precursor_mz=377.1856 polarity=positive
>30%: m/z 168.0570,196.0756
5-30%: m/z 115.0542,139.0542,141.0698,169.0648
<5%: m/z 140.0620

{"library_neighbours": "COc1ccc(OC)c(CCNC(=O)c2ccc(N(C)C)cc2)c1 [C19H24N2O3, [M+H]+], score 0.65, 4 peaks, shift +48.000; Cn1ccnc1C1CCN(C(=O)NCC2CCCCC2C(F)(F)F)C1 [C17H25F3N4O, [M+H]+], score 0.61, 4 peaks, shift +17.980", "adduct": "[M+H]+", "neutral_mass": "376.1787", "candidate_formulas": "C23H24N2O3 (-1.0 ppm), C16H29F4O3P (-1.9 ppm), C18H33ClN2S2 (+2.5 ppm), C18H27F3N2OS (-3.4 ppm); 36 CHNOPSFCl formulas within 5 ppm", "formula": "C23H24N2O3", "fragments": "196.0756 C13H10NO+; 169.0648 C12H9O+; 168.0570 C12H8O+; 141.0698 C11H9+; 139.0542 C11H7+", "smiles": "c12cc(NCN3C(=O)C4CCC(C)(C3=O)C4(C)C)ccc1c1ccccc1o2", "name": "3-[(dibenzo[b,d]furan-3-ylamino)methyl]-1,8,8-trimethyl-3-azabicyclo[3.2.1]octane-2,4-dione", "instrument": "Orbitrap ID-X, MSn scans merged into one pseudo-MS2", "collision_energy": "stepped or merged NCE 15/20/40/60"}
